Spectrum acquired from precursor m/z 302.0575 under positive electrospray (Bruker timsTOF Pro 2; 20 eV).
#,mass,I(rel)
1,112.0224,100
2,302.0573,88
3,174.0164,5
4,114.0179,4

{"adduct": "[M+H]+", "formula": "C12H10F3N3OS", "fragments": "174.0164 C7H3F3NO+", "rdbe": "8", "smiles": "Cc1csc(CNC(=O)c2ccc(C(F)(F)F)nc2)n1", "name": "N-[(4-methyl-1,3-thiazol-2-yl)methyl]-6-(trifluoromethyl)pyridine-3-carboxamide"}
